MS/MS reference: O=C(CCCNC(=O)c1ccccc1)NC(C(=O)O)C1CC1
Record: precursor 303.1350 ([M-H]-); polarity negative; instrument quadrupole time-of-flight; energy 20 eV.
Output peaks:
> 114.0563/64 C5H8NO2-
> 120.0456/23 C7H6NO-
> 160.0753/3 C10H10NO-
> 188.0713/7 C11H10NO2-
> 259.1456/48 C15H19N2O2-
> 303.1355/100 C16H19N2O4-
